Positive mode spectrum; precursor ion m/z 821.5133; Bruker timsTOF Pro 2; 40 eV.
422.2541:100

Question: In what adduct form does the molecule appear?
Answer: [2M+Na]+
Question: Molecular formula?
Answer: C22H33N5O2
